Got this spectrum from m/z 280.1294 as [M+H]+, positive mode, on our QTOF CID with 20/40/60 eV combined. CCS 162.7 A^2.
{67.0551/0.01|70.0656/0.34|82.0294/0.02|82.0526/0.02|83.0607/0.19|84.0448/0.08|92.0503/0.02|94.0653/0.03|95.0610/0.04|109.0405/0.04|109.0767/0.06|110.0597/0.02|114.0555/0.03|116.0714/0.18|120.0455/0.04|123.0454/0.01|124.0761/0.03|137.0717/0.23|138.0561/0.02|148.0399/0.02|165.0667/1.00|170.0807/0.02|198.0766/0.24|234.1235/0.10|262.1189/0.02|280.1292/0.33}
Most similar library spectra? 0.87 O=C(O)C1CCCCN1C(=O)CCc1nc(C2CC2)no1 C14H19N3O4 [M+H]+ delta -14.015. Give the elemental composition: C13H17N3O4. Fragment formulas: 165.0667 C8H9N2O2+; 137.0717 C7H9N2O+; 70.0656 C4H8N+. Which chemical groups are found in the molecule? carboxylic acid; amide; pyrrolidine. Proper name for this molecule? (2S)-1-[3-(3-cyclopropyl-1,2,4-oxadiazol-5-yl)propanoyl]pyrrolidine-2-carboxylic acid. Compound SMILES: O=C(O)C1CCCN1C(=O)CCc1nc(C2CC2)no1.
